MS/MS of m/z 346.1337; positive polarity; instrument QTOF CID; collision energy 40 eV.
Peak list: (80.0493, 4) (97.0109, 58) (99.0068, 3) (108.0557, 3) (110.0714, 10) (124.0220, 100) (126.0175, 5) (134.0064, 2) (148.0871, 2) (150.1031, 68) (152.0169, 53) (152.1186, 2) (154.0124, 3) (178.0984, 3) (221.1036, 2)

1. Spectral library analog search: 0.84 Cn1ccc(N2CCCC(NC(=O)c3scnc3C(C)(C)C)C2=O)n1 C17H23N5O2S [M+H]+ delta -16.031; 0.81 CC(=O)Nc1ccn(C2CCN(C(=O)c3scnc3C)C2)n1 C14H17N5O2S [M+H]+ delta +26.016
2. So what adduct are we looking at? [M+H]+
3. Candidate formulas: C16H19N5O2S (+1.4 ppm), C15H24ClN3O2S (-3.9 ppm), C14H29Cl2NO2S (-9.2 ppm); 66 CHNOPSFCl formulas within 10 ppm
4. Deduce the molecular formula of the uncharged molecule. C16H19N5O2S
5. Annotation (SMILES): Cn1ccc(N2CCCC(NC(=O)c3scnc3C3CC3)C2=O)n1
